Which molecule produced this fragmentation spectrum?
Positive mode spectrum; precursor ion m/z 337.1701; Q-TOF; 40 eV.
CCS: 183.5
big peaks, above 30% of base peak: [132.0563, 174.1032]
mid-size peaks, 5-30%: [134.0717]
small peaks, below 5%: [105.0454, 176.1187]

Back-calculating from [M+H]+, 337.1701 - 1.0073 yields a neutral mass of 336.1628 Da.
The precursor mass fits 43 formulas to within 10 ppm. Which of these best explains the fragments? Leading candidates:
C11H19F3N8O -1.7 ppm, 100%
C14H18F2N8 +1.7 ppm, 100%
C16H24N4O2S +2.5 ppm, 100%
C21H21FN2O -2.9 ppm, 100%
C13H20N8O3 -9.0 ppm, 100%
On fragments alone C16H24N4O2S and C14H18F2N8 are a draw. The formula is C16H24N4O2S (+2.5 ppm, RDBE 7).
Reading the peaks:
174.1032 C10H12N3+, loss of C6H13NO2S
134.0717 C7H8N3+, loss of C9H17NO2S
132.0563 C7H6N3+, loss of C9H19NO2S
Likely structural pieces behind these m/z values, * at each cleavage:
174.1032 *Cc1cnc2c(cnn2C(C)C)c1
134.0717 *Cc1cnc2c(cnn2*)c1
132.0563 *Cc1cnc2c(cnn2*)c1
Verdict: n1cc(CN2CCC(C)S(=O)(=O)CC2)cc2cnn(C(C)C)c12 (formula C16H24N4O2S).
